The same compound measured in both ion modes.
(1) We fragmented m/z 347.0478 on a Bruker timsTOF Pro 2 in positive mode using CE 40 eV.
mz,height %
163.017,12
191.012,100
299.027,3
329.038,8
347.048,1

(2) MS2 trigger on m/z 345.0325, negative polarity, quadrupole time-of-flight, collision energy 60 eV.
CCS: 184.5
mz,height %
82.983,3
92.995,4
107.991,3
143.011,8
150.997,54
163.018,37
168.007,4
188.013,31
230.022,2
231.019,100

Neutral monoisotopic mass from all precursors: 346.0405 from 347.0478 as [M+H]+, 346.0398 from 345.0325 as [M-H]-.
Composition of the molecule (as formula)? C14H10F4N2O2S. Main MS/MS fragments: from the [M+H]+ precursor, 329.038 C14H9F4N2OS+. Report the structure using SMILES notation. O=C(Nc1nc2c(s1)COCC2)c1ccc(F)c(C(F)(F)F)c1.
